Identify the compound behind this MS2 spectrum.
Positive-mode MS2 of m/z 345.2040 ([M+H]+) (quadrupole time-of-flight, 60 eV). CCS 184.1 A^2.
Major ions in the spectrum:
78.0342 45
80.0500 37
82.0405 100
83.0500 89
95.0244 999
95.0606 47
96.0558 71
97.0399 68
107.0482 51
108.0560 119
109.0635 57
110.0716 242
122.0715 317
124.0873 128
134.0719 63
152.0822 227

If [M+H]+ is correct, the neutral compound is 345.2040 - 1.0073 = 344.1967 Da.
Exam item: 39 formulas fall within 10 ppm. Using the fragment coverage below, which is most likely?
C14H25FN6O3 -1.4 ppm, 100%
C17H24N6O2 +1.9 ppm, 100%
C16H28N2O6 +5.8 ppm, 100%
Equal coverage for C17H24N6O2 and C16H28N2O6 in the MS/MS; the formula we report is C17H24N6O2 (+1.9 ppm, RDBE 9).
Fragment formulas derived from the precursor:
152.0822 C7H10N3O+, loss of C10H15N3O
124.0873 C6H10N3+, loss of C11H15N3O2
122.0715 C6H8N3+, loss of C11H17N3O2
110.0716 C5H8N3+, loss of C12H17N3O2
108.0560 C5H6N3+, loss of C12H19N3O2
96.0558 C4H6N3+, loss of C13H19N3O2
95.0244 C4H3N2O+, loss of C13H22N4O
83.0500 C5H7O+, loss of C12H18N6O
82.0405 C3H4N3+, loss of C14H21N3O2
Bond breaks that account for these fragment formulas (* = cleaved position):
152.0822 *CC1OCCC1c1ncn[nH]1
110.0716 *CCC(*)c1ncn[nH]1
108.0560 *CCC(*)c1ncn[nH]1
96.0558 *CC(*)c1ncn[nH]1
The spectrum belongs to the C17H24N6O2 compound CN(CC1OCCC1c1ncn[nH]1)C(=O)c1ccnn1CC1CCC1.
Mirror-image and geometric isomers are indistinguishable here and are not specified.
